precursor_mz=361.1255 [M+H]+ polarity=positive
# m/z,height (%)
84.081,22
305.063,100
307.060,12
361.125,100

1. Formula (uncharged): C15H24N2O4S2
2. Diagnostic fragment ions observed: 84.081 = tetrahydropyridinium (piperidine type)
3. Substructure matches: ester, methoxy, tertiary amine, sulfonamide, piperidine, thiophene
4. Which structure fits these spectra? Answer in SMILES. COC(=O)c1ccc(S(=O)(=O)NC2CCN(C(C)(C)C)CC2)s1
5. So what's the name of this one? methyl 5-[(1-tert-butylpiperidin-4-yl)sulfamoyl]thiophene-2-carboxylate
6. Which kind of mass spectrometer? Bruker timsTOF Pro 2
7. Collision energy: 20 eV
8. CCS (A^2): 182.9
